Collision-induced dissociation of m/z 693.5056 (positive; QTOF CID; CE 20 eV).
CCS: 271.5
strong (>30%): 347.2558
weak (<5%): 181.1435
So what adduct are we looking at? [2M+H]+. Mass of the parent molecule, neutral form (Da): 346.2481. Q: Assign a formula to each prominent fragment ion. 347.2558 C18H31N6O+. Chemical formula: C18H30N6O. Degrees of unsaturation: 7. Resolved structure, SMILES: CC(C)C(NC(=O)NC1CCN(C2CC2)CC1)c1nnc2n1CCC2.
